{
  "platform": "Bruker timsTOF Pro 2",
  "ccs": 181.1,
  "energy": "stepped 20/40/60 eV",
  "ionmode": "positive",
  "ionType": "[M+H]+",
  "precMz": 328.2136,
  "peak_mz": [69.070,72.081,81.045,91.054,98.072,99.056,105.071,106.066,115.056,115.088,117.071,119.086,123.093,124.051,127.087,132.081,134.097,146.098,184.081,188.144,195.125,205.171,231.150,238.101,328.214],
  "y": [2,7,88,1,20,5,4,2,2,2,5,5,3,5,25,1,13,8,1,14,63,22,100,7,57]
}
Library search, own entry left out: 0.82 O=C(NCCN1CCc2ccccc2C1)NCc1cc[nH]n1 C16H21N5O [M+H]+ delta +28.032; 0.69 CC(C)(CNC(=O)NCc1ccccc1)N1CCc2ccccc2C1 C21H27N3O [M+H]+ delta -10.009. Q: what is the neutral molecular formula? C18H25N5O. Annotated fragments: 231.150 C14H19N2O+; 195.125 C9H15N4O+; 81.045 C4H5N2+. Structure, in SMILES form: c1cc(CNC(=O)NCC(CC)N2CCc3ccccc3C2)n[nH]1.
